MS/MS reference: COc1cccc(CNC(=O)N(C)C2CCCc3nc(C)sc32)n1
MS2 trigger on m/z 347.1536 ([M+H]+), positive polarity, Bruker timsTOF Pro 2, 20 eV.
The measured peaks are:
strong (>30%): 152.0535
medium (5-30%): 196.1086 165.0665 154.0503 139.0872
weak (<5%): 183.0961
CCS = 181.2
